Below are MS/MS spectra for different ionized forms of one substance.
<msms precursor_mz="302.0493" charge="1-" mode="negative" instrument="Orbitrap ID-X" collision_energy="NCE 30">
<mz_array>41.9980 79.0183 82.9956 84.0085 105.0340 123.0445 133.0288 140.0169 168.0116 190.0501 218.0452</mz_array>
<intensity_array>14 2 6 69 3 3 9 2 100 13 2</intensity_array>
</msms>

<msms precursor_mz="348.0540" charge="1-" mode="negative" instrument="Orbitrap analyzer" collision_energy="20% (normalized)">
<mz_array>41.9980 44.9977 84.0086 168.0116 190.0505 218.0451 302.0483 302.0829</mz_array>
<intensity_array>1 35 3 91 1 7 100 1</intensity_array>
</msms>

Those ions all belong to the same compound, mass 303.0566 from 302.0493 as [M-H]-; 303.0558 from 348.0540 as [M+HCOO]-.
1. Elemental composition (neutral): C15H13NO4S
2. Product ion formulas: from the [M+HCOO]- precursor, 302.0483 C15H12NO4S-; 218.0451 C11H8NO4-; 168.0116 C7H6NO2S-
3. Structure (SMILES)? O=C(NCC(O)c1ccc(-c2ccco2)o1)c1cccs1
